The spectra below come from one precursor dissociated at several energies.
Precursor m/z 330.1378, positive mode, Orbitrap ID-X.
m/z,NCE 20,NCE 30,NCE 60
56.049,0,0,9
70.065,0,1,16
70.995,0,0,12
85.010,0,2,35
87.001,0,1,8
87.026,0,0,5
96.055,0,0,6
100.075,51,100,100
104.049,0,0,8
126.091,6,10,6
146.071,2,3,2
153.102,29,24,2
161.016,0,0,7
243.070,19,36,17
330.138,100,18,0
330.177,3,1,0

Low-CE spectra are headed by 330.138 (C16H20N5OS+); high-CE spectra are headed by 100.075 (C5H10NO+).
adduct: [M+H]+
fragments: 243.070 C12H11N4S+; 126.091 C7H12NO+; 100.075 C5H10NO+; 70.065 C4H8N+
formula: C16H19N5OS
smiles: c1ccc(-c2nnc3sc(CCCN4CCOCC4)nn23)cc1
